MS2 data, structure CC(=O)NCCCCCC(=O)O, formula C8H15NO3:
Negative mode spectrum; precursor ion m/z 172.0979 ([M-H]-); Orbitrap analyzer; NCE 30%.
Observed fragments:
#ProductMz, Rel. Int.
41.998, 120
58.029, 418
59.013, 77
80.050, 26
82.066, 539
128.108, 999
130.087, 882
172.097, 285
